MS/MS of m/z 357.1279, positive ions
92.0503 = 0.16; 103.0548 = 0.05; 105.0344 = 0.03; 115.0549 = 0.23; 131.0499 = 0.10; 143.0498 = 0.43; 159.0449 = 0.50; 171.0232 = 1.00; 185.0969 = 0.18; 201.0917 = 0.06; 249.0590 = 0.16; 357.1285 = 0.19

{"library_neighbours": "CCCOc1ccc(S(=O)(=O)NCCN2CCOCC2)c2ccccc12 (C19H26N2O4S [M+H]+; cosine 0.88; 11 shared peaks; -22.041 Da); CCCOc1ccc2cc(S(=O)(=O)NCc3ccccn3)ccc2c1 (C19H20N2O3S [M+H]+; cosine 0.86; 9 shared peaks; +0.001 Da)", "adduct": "[M+H]+", "candidate_formulas": "C19H20N2O3S (+3.3 ppm), C10H20N4O10 (+7.5 ppm), C9H22ClN8O3P (-9.8 ppm); 98 CHNOPSFCl formulas within 10 ppm", "formula": "C19H20N2O3S", "fragments": "249.0590 C13H13O3S+; 185.0969 C13H13O+; 143.0498 C10H7O+; 115.0549 C9H7+; 92.0503 C6H6N+", "smiles": "CCCOc1ccc(S(=O)(=O)NCc2ccccn2)c2ccccc12", "instrument": "Bruker timsTOF Pro 2", "collision_energy": "20/40/60 eV combined", "ccs": "187.5"}
